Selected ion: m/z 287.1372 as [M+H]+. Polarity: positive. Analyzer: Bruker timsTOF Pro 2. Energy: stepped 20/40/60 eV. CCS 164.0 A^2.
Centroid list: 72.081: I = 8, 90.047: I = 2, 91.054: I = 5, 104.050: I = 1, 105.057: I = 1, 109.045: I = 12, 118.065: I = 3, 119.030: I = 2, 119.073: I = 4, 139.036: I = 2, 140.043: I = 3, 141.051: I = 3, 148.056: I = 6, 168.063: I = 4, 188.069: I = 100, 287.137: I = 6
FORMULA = C14H17F3N2O
SMILES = CN(C(=O)CNc1cccc(CC(F)(F)F)c1)C1CC1
